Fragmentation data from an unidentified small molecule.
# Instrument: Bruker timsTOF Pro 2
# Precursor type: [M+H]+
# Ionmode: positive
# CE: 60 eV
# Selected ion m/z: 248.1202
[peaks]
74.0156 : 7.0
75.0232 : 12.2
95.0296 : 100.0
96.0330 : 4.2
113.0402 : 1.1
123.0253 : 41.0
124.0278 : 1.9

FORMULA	C13H14FN3O
SMILES	O=C(NCCCn1ccnc1)c1cccc(F)c1
